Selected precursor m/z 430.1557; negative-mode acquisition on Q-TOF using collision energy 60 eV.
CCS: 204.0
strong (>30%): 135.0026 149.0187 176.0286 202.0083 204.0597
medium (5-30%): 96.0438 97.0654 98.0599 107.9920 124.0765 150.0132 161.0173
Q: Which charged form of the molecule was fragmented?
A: [M+HCOO]-
Q: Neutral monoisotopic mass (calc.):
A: 385.1572
Q: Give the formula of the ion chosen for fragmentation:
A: C20H24N5O4S-
Q: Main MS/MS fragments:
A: 204.0597 C10H10N3S-; 202.0083 C9H4N3OS-; 176.0286 C8H6N3S-; 149.0187 C7H5N2S-; 135.0026 C6H3N2S-
Q: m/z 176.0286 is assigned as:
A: C8H6N3S-
Q: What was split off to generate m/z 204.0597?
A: C10H14N2O4
Q: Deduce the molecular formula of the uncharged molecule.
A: C19H23N5O2S
Q: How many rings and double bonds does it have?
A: 11
Q: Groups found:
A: amide; aniline nitrogen; pyrrolidine; thiophene; pyrimidine
Q: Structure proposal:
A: O=C(NC1CN(C(=O)C2CCCN2c2ncnc3sccc23)C1)C1CCC1
